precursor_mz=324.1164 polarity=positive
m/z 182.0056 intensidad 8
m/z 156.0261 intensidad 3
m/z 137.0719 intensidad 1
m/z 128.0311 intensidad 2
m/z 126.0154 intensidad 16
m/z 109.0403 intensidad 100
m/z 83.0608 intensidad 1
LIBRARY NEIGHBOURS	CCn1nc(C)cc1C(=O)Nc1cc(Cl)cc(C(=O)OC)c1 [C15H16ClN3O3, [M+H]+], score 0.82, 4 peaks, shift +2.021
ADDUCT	[M+H]+
NEUTRAL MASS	323.1081
FORMULA	C15H15F2N3O3
PRECURSOR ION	C15H16F2N3O3+
SMILES	CCn1nc(C)cc1C(=O)Nc1cc(F)c(F)cc1C(=O)OC
NAME	methyl 2-(1-ethyl-3-methyl-1H-pyrazole-5-amido)-4,5-difluorobenzoate
INSTRUMENT	Bruker timsTOF Pro 2
COLLISION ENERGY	60 eV
CCS	174.7
